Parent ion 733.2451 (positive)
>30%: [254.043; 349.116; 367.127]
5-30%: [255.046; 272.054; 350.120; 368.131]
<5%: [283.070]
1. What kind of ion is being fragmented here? [2M+H]+
2. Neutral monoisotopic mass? 366.1191
3. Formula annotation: C18H17F3N2O3
4. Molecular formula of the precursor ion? C36H35F6N4O6+
5. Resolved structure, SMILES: Cc1oc(-c2cccc(C(F)(F)F)c2)nc1C(=O)N1CC(O)C2(CC2)C1
6. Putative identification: 5-{5-methyl-2-[3-(trifluoromethyl)phenyl]-1,3-oxazole-4-carbonyl}-5-azaspiro[2.4]heptan-7-ol
7. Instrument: Bruker timsTOF Pro 2
8. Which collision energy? 20/40/60 eV combined
9. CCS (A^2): 259.8
